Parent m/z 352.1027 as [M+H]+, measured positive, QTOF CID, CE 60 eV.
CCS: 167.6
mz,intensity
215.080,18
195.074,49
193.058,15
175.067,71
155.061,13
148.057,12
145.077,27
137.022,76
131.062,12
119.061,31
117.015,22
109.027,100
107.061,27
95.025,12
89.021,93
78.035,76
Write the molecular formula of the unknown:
C15H12F3N5O2
Annotated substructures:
aniline nitrogen, pyridine, pyrrolidine, trifluoromethyl
Which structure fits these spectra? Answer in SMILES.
FC(F)(F)C1(c2nc(-c3cocn3)no2)CCN(c2ccccn2)C1
